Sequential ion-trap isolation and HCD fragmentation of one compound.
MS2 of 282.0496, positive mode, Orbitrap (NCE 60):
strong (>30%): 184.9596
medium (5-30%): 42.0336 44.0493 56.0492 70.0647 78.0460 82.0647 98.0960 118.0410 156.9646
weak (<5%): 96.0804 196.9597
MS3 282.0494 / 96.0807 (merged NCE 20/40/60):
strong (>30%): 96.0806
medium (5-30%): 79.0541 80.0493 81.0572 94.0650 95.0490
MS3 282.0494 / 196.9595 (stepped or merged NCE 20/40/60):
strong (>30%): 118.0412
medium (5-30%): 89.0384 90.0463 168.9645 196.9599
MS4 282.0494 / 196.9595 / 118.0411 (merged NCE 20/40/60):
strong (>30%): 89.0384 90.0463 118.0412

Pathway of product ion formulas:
C13H17BrNO+, minus C7H7BrO gives C6H10N+
C13H17BrNO+, minus C5H11N gives C8H6BrO+, minus Br gives C8H6O+
Precursor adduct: [M+H]+
Candidate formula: C13H16BrNO
Structural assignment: O1c2ccc(Br)cc2CCC12CCNCC2
